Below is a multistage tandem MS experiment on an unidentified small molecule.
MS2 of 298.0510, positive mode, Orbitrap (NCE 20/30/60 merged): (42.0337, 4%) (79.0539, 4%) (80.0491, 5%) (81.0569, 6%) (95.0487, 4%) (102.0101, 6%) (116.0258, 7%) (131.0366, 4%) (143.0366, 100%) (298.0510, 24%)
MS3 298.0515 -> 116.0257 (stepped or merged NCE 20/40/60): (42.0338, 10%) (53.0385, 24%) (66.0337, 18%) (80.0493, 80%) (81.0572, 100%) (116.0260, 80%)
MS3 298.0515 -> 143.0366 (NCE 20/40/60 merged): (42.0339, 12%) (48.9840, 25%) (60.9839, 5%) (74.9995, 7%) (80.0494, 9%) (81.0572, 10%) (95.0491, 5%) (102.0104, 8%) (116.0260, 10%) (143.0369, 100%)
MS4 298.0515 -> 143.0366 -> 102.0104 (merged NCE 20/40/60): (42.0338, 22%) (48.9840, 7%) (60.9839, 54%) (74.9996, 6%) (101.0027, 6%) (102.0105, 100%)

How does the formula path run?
C13H14Cl2N3O+ -(C7H6ClNO)-> C6H8ClN2+ -(C2H3N)-> C4H5ClN+
Anyone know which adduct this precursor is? [M+H]+
Chemical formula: C13H13Cl2N3O
Give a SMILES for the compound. Cc1nn(CC(=O)Nc2ccccc2Cl)c(C)c1Cl
